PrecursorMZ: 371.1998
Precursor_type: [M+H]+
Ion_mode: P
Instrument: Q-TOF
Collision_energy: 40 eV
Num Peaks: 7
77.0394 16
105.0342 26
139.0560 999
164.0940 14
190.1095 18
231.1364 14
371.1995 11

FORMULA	C19H23FN6O
PRECURSOR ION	C19H24FN6O+
RDBE	11
SMILES	CCn1cnc2c(N3CCN(Cc4ccc(OC)c(F)c4)CC3)ncnc21
